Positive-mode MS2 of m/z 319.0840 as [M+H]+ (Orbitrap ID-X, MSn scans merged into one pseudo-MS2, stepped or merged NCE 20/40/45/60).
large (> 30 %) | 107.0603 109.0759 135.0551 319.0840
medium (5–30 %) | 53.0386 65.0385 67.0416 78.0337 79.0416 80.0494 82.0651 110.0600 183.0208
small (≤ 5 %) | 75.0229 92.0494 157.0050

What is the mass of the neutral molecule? 318.0771
Product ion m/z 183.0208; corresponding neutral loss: C7H8N2O
Elemental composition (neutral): C16H15ClN2O3
How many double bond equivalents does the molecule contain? 10
Translate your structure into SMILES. Cc1ccncc1NC(=O)Cc1cc(Cl)c2c(c1)OCCO2
